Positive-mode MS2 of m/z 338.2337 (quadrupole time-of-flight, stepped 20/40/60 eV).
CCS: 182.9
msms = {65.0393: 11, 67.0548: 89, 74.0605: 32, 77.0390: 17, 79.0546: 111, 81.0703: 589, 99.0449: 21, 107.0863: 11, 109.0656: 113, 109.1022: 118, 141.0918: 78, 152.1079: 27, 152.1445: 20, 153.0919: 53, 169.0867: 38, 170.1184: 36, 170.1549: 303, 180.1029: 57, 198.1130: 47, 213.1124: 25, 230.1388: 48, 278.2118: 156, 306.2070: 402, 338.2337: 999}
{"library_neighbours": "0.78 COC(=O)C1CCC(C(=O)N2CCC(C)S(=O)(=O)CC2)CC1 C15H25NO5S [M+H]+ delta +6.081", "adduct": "[M+H]+", "candidate_formulas": "C19H31NO4 (+3.3 ppm), C17H28FN5O (-4.0 ppm), C16H33ClFN3O (-9.5 ppm); 16 CHNOPSFCl formulas within 10 ppm", "formula": "C19H31NO4", "smiles": "C1CC(C(=O)N2CCOC3(CCCCCC3)C2)CCC1C(=O)OC", "name": "methyl 4-{1-oxa-4-azaspiro[5.6]dodecane-4-carbonyl}cyclohexane-1-carboxylate"}
